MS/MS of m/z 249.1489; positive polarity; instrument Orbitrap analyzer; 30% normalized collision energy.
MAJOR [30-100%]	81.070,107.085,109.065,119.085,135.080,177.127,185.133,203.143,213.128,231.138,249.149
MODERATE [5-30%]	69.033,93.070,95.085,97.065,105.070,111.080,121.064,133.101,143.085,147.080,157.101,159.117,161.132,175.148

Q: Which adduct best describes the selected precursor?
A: [M+H]+
Q: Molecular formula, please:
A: C15H20O3
Q: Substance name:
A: Rupestonic acid
Q: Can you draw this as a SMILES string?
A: C(=O)(O)C(=C)C1CCC(C)C2CC(=O)C(C)=C2C1
